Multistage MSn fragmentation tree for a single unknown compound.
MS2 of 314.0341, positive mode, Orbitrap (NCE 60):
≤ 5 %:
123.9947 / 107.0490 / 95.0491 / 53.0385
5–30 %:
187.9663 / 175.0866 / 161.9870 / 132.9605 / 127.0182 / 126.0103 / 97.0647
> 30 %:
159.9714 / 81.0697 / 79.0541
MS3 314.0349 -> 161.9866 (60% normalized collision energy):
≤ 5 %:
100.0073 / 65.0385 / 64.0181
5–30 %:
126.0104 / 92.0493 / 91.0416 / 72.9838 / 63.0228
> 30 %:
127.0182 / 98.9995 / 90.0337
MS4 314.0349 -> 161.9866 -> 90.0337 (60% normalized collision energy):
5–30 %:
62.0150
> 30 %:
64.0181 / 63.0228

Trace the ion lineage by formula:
C14H14Cl2NO3+ -(C8H8O3)-> C6H6Cl2N+ -(Cl2H2)-> C6H4N+
Adduct	[M+H]+
Formula	C14H13Cl2NO3
Smiles	O=C(O)C1CC=CCC1C(=O)Nc1cc(Cl)ccc1Cl
